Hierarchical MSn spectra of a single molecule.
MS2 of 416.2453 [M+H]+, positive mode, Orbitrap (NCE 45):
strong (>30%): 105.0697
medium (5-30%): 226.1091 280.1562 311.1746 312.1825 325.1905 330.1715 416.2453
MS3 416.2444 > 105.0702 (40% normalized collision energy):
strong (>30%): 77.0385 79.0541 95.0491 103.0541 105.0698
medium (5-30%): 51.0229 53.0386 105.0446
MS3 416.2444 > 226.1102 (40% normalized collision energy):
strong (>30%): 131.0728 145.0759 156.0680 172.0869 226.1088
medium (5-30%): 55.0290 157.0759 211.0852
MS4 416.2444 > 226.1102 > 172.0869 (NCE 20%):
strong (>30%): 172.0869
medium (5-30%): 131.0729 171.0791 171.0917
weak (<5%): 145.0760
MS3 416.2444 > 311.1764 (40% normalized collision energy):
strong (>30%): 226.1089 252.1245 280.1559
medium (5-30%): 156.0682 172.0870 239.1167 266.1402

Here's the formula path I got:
C25H30N5O+ -(C17H21N5O)-> C8H9+
C25H30N5O+ -(C8H9)-> C17H21N5O+
Composition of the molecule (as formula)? C25H29N5O
Best-matching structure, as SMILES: COCC1CCN(c2nnc(-c3cn(C)c4ccccc34)n2CCc2ccccc2)C1
